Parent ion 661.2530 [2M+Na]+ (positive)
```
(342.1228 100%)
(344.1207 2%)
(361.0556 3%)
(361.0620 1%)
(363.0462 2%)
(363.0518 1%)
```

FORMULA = C19H17N3O2
INSTRUMENT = Bruker timsTOF Pro 2
COLLISION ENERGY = 40 eV
CCS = 262.3
